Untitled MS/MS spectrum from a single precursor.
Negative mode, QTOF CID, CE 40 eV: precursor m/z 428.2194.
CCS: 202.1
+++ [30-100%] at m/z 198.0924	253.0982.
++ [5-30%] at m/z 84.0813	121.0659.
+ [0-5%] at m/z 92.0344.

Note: [M+HCOO]- assumed; M = 428.2194 - 44.9982 = 383.2212 Da.
formula_candidates=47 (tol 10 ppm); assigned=C22H29N3O3; error=+0.8 ppm; rdbe=10
Subformula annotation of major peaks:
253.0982 C15H13N2O2-, loss of C8H17NO3
198.0924 C13H12NO-, loss of C10H18N2O4
121.0659 C8H9O-, loss of C15H21N3O4
84.0813 C5H10N-, loss of C18H20N2O5
Portions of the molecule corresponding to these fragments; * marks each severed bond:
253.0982 *C(=O)NCc1ccnc(Oc2cccc(C)c2C)c1
198.0924 *c1ccnc(Oc2cccc(C)c2C)c1
121.0659 *Oc1cccc(C)c1C
Conclusion: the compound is Cc1cccc(Oc2cc(CNC(=O)N3CCC(C)OC(C)C3)ccn2)c1C, formula C22H29N3O3.
